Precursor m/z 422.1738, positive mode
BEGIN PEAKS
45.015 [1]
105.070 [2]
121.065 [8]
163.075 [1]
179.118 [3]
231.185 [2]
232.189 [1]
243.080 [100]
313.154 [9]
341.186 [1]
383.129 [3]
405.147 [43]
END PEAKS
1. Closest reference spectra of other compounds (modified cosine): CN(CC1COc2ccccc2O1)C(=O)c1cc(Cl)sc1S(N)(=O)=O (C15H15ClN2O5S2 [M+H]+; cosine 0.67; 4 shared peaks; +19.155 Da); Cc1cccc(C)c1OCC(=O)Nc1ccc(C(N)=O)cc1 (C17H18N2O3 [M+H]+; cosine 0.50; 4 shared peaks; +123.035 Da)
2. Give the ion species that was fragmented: [M+NH4]+
3. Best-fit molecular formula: C20H24N2O5S
4. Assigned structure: COc1ccc(CCC(=O)Nc2cc(N3CCCS3(=O)=O)ccc2OC)cc1
5. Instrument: Orbitrap ID-X
6. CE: NCE 20
